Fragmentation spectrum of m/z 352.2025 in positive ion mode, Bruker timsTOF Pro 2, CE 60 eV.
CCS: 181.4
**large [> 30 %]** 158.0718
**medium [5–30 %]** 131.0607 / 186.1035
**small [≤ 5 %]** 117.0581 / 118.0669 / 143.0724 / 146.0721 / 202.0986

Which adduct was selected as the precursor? [M+H]+. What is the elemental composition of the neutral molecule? C21H25N3O2. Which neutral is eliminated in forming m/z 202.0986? C10H14O. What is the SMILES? CC(C)(C)c1ccc(OCC(O)Cn2nccc2-c2cccnc2)cc1.
